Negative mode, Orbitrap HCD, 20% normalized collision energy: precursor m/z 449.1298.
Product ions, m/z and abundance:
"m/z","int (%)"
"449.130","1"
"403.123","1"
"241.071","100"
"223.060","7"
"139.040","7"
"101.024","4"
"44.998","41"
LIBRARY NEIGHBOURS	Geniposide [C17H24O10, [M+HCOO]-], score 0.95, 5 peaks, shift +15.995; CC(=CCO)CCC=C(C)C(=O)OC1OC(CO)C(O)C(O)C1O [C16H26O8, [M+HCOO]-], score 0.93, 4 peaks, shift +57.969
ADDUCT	[M+HCOO]-
FORMULA	C17H24O11
FRAGMENTS	241.071 C11H13O6-; 139.040 C7H7O3-; 44.998 CHO2-
GROUPS	ester; ketone; alcohol; methoxy; glycoside
SMILES	COC(=O)C1=COC(OC2OC(CO)C(O)C(O)C2O)C2C(C)CC(=O)C12O
NAME	Hastatoside
REPORTED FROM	Verbena officinalis, Penstemon secundiflorus, Verbena hastata, Penstemon nitidus, among others
